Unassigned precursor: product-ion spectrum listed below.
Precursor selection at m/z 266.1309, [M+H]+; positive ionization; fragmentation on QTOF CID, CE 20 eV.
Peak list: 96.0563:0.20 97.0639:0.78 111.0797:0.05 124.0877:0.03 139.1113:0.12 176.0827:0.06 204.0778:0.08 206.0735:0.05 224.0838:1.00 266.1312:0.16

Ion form [M+H]+; neutral M computed as 266.1309 - 1.0073 = 265.1236.
Formula: C13H16FN3O2, +3.7 ppm, RDBE 7 (one of 11 candidates at 10 ppm).
Assign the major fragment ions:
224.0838 C10H11FN3O2+, loss of propene (C3H6)
206.0735 C10H9FN3O+, loss of C3H8O
204.0778 C10H10N3O2+, loss of C3H7F
139.1113 C9H15O+, loss of C4H2FN3O
Product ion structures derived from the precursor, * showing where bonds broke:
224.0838 *Oc1cc(F)ccc1OCc1ncnn1C
206.0735 *c1cc(F)ccc1OCc1ncnn1C
204.0778 *Oc1cc(*)ccc1OCc1ncnn1C
Correct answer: CC(C)Oc1cc(F)ccc1OCc1ncnn1C with formula C13H16FN3O2
